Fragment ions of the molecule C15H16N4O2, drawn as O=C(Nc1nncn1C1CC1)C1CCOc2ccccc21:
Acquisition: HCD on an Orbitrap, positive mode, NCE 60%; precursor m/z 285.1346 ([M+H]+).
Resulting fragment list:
105.070 100 C8H9+
133.065 54 C9H9O+
125.082 49 C5H9N4+
41.038 12 C3H5+
79.054 8 C6H7+
103.054 6 C8H7+
85.051 4 C2H5N4+
115.061 3
